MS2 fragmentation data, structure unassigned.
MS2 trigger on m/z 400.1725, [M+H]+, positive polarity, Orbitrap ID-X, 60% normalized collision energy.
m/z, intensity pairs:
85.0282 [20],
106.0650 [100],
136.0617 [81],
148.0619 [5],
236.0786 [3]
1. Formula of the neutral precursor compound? C18H21N7O4
2. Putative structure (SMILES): CNC(=O)C1OC(n2cnc3c(NCc4ccc(N)cc4)ncnc32)C(O)C1O
3. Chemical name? Ab-meca
